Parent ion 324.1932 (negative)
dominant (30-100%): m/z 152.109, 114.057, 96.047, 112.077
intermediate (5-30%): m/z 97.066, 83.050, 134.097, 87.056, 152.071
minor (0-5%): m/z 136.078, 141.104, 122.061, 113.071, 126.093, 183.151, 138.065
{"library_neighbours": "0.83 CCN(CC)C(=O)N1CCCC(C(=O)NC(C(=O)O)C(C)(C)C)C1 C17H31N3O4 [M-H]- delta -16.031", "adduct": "[M-H]-", "neutral_mass": "325.2002", "formula": "C16H27N3O4", "fragments": "152.109 C9H14NO-, 134.097 C9H12N-, 114.057 C5H8NO2-, 112.077 C6H10NO-, 97.066 C6H9O-, 96.047 C5H6NO-, 87.056 C3H7N2O-, 83.050 C5H7O-", "smiles": "CCN(CC)C(=O)N1CCCC(C(=O)N(CC(=O)O)C2CC2)C1", "name": "2-{N-cyclopropyl-1-[1-(diethylcarbamoyl)piperidin-3-yl]formamido}acetic acid", "instrument": "Bruker timsTOF Pro 2", "collision_energy": "40 eV", "ccs": "178.3"}
